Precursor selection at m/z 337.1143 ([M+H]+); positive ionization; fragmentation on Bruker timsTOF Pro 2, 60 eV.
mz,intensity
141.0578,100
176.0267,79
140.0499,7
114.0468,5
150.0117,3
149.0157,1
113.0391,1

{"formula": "C17H21ClN2OS", "smiles": "c12ncccc1c(Cl)ccc2CN(CCO)C1CCSCC1", "name": "2-{[(5-chloroquinolin-8-yl)methyl](thian-4-yl)amino}ethan-1-ol"}
